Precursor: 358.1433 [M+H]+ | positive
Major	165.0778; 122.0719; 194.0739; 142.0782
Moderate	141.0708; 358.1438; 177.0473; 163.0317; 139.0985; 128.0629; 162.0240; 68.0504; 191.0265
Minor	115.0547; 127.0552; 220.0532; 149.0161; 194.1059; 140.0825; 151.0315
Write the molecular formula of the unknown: C18H20ClN5O. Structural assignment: O=C(NCc1nc(C2CC2)n[nH]1)N1CC=C(c2cccc(Cl)c2)CC1. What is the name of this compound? 4-(3-chlorophenyl)-N-[(3-cyclopropyl-1H-1,2,4-triazol-5-yl)methyl]-1,2,3,6-tetrahydropyridine-1-carboxamide. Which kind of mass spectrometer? Bruker timsTOF Pro 2. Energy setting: stepped 20/40/60 eV. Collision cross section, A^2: 195.8.
